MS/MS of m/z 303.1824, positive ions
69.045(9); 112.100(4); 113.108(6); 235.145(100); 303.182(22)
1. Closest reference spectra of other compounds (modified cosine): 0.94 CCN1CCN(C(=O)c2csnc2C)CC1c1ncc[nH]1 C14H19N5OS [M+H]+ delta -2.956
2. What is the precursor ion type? [M+H]+
3. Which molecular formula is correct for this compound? C16H22N4O2
4. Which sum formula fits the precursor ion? C16H23N4O2+
5. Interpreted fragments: 235.145 C13H19N2O2+, 113.108 C6H13N2+, 112.100 C6H12N2+, 69.045 C3H5N2+
6. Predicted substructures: amide; tertiary amine; piperazine; furan; imidazole
7. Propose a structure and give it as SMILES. CCN1CCN(C(=O)CCc2ccoc2)CC1c1ncc[nH]1
8. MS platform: Bruker timsTOF Pro 2
9. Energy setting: 20 eV
10. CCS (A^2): 163.9
